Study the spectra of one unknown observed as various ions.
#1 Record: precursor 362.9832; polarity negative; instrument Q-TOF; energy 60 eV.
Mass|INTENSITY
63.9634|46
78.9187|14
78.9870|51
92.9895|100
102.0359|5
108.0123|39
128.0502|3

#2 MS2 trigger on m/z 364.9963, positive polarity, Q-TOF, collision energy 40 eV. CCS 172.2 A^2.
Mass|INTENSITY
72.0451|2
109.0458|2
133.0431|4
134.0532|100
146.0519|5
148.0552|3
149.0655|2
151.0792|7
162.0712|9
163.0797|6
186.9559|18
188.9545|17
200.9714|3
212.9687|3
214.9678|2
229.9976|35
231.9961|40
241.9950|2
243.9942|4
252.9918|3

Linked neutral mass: 363.9905 from 362.9832 as [M-H]-; 363.9890 from 364.9963 as [M+H]+
Proposed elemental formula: C12H14BrFN2O3S
Fragment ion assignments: from the [M+H]+ precursor, 229.9976 C9H10BrFN+, 186.9559 C7H5BrF+, 162.0712 C10H9FN+, 134.0532 C9H7F+, 133.0431 C4H9N2OS+
SMILES: CNS(=O)(=O)CC(=O)NC1CC1c1ccc(Br)c(F)c1
Which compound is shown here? N-[(1R,2S)-2-(4-bromo-3-fluorophenyl)cyclopropyl]-2-(methylsulfamoyl)acetamide
